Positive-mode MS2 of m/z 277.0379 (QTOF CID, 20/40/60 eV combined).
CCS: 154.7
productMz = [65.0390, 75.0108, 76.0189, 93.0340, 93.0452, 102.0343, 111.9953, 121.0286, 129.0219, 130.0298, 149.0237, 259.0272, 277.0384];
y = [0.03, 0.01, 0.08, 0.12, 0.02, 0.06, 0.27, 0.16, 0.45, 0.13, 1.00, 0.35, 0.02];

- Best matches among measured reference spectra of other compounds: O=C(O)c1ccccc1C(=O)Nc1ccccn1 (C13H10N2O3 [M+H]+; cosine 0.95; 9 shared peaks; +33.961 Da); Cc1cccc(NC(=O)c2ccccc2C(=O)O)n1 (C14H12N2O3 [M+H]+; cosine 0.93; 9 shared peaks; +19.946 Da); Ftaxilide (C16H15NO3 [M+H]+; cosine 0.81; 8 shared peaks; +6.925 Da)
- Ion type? [M+H]+
- What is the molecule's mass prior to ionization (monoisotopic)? 276.0302
- Composition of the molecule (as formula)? C13H9ClN2O3
- Key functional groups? carboxylic acid; amide; benzene ring; pyridine; aryl chloride
- Assigned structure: O=C(O)c1ccccc1C(=O)Nc1ccc(Cl)cn1
- Proposed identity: 2-[(5-chloropyridin-2-yl)carbamoyl]benzoic acid
